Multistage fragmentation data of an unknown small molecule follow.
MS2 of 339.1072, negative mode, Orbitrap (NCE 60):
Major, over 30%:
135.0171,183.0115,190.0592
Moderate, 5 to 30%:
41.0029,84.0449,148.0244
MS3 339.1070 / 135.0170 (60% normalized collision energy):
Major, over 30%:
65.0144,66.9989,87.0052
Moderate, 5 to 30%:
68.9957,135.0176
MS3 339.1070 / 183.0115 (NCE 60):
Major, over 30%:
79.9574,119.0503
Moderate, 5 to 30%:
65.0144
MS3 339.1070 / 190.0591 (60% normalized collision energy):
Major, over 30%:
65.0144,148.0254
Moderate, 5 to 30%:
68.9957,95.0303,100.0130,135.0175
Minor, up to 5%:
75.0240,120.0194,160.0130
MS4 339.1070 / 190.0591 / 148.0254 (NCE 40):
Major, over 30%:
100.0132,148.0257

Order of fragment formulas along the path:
C15H14F3N4O2-, minus C11H12N2O2 gives C4H2F3N2-
C15H14F3N4O2-, minus C8H7NO2 gives C7H7F3N3-, minus C2H4N gives C5H3F3N2-
- Adduct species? [M-H]-
- Which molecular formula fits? C15H15F3N4O2
- What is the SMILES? [nH]1cc(CCC(=O)N2CCn3nc(C(F)(F)F)cc3C2)ccc1=O
